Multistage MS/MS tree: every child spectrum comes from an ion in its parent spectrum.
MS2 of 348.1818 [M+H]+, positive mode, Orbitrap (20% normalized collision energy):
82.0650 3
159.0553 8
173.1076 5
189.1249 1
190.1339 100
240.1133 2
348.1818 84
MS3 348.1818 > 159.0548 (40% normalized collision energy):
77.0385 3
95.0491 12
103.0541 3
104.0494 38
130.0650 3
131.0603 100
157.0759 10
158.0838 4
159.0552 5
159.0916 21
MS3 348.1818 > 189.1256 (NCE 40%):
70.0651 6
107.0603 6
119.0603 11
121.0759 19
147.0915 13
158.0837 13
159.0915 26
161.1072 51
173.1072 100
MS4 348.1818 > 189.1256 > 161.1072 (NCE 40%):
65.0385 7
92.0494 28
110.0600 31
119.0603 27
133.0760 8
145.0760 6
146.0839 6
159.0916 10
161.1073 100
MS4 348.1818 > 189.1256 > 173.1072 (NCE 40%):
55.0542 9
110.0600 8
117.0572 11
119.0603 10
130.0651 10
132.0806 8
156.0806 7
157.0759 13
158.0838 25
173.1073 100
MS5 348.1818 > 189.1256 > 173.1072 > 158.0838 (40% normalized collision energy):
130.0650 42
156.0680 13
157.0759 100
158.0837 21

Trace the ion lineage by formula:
C20H22N5O+ -(C11H15N3)-> C9H7N2O+
C20H22N5O+ -(C9H7N2O)-> C11H15N3+ -(CH2N)-> C10H13N2+
C20H22N5O+ -(C9H7N2O)-> C11H15N3+ -(H2N)-> C11H13N2+ -(CH3)-> C10H10N2+
Formula	C20H21N5O
Smiles	O=C(Cc1[nH]nc2ccccc12)N1Cc2ncccc2N2CCCC2C1
